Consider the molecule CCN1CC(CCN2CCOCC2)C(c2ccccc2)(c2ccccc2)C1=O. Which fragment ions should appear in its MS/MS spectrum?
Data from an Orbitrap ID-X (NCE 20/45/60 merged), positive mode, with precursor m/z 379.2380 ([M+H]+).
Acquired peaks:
58.065/52(C3H8N+) 68.049/38(C4H6N+) 82.065/481(C5H8N+) 91.054/629(C7H7+) 96.081/275(C6H10N+) 97.089/999(C6H11N+) 100.076/54(C5H10NO+) 105.070/75(C8H9+) 117.070/110 128.062/121 129.070/535 143.086/473 167.086/517(C13H11+) 264.175/148(C19H22N+) 292.170/391(C20H22NO+) 379.237/553(C24H31N2O2+)
